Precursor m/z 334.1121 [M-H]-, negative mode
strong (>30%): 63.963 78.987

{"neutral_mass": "335.1191", "candidate_formulas": "C17H21NO4S (+0.7 ppm), C10H18F5N5S (-2.8 ppm), C9H20ClF2N5O4 (+6.5 ppm); 57 CHNOPSFCl formulas within 10 ppm", "formula": "C17H21NO4S", "fragments": "78.987 CH3O2S-; 63.963 O2S-", "smiles": "CCc1ccc(C(C)NC(=O)c2ccc(CS(C)(=O)=O)o2)cc1", "name": "N-[1-(4-ethylphenyl)ethyl]-5-(methanesulfonylmethyl)furan-2-carboxamide", "instrument": "Bruker timsTOF Pro 2", "collision_energy": "40 eV", "ccs": "191.1"}
